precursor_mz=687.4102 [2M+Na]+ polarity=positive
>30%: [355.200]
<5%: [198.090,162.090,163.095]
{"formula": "C19H28N2O3", "name": "1-[3-(3,4-dimethylphenoxy)propanamido]-N-ethylcyclopentane-1-carboxamide", "smiles": "CCNC(=O)C1(NC(=O)CCOc2ccc(C)c(C)c2)CCCC1", "instrument": "Bruker timsTOF Pro 2", "collision_energy": "60 eV", "ccs": "273.1"}
